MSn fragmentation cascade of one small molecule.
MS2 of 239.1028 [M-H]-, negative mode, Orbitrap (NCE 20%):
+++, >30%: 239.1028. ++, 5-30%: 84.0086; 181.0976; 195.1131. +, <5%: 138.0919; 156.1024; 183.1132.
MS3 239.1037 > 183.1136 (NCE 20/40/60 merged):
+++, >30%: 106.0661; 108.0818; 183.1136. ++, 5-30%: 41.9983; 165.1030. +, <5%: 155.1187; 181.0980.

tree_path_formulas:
C11H15N2O4- -(C2O2)-> C9H15N2O2-
formula	C11H16N2O4
smiles	CN1C(=O)N(CC(=O)O)C(=O)C12CCCCC2
